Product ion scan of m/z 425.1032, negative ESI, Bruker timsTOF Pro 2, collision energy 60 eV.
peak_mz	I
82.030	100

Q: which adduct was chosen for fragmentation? [M+HCOO]-. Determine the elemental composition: C17H18ClFN4O3. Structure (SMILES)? C1CN(C(=O)NCc2cc(C)on2)CCN1C(=O)c1ccc(F)cc1Cl. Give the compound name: 4-(2-chloro-4-fluorobenzoyl)-N-[(5-methyl-1,2-oxazol-3-yl)methyl]piperazine-1-carboxamide.
